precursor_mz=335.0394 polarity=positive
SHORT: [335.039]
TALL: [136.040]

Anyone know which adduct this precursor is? [M+H]+
From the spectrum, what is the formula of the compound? C15H15BrN2O2
Which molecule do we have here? N-(4-bromo-3-methylphenyl)-N,6-dimethyl-2-oxo-1,2-dihydropyridine-3-carboxamide
Write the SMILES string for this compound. Cc1ccc(C(=O)N(C)c2ccc(Br)c(C)c2)c(=O)[nH]1
Instrument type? Bruker timsTOF Pro 2
Which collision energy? 20 eV
Collision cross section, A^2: 167.1
